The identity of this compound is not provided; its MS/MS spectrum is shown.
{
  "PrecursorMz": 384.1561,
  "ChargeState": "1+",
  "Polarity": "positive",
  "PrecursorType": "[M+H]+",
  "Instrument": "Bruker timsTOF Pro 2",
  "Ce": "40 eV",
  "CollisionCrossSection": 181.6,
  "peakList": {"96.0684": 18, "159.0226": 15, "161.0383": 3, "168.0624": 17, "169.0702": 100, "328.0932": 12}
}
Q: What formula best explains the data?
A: C18H23F2N3O2S
Q: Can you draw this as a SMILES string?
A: Cc1nn(C(C)(C)C)c(C)c1S(=O)(=O)N1CCCc2ccc(F)c(F)c21
